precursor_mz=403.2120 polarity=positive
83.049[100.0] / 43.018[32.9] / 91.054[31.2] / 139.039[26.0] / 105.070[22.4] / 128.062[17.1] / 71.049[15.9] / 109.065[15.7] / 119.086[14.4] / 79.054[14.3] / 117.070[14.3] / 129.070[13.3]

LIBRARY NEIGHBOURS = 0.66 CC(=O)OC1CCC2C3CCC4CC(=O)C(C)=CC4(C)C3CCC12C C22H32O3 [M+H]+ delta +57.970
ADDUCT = [M+H]+
FORMULA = C23H30O6
FRAGMENTS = 139.039 C7H7O3+; 128.062 C10H8+; 109.065 C7H9O+; 105.070 C8H9+; 91.054 C7H7+; 83.049 C5H7O+; 71.049 C4H7O+; 43.018 C2H3O+
CLASS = Pyrans / Pyranones and derivatives
NP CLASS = Polyketides > Linear polyketides > Linear polyenes
SMILES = COc1cc(C=CC=CC=CC(C)=CC2(C)OC(C)C(C)(O)C2O)oc(=O)c1C
INSTRUMENT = Orbitrap ID-X
COLLISION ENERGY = 60% (normalized)
